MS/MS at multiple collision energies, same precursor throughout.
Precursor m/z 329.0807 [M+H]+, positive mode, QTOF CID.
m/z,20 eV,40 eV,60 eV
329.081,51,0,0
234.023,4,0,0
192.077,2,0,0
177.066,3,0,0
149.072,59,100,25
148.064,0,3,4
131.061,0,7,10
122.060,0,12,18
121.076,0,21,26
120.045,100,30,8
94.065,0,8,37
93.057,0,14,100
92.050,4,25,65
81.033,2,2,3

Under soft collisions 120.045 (C7H6NO+) leads; under hard collisions 93.057 (C6H7N+) leads.
Formula: C16H13ClN4O2
Smiles: Cc1ccc(C(=O)NCc2nc(-c3cccc(Cl)c3)no2)cn1
